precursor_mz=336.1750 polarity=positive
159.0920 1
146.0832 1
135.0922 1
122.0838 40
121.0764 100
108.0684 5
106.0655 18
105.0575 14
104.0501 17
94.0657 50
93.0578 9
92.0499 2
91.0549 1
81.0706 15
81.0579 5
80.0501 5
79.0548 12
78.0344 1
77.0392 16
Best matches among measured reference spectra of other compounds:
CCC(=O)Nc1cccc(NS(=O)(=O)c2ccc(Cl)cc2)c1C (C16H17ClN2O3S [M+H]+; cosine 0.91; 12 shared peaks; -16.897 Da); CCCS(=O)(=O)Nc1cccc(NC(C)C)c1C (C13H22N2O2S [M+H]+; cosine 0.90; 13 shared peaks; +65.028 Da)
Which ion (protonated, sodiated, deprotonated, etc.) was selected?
[M+H]+
What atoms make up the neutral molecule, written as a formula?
C17H25N3O2S
Which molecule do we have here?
N-{3-[(3-cyanocyclohexyl)amino]-2-methylphenyl}propane-1-sulfonamide
Which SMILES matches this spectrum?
CCCS(=O)(=O)Nc1cccc(NC2CCCC(C#N)C2)c1C
Which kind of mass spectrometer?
Bruker timsTOF Pro 2
Which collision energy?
60 eV
Collision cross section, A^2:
186.1
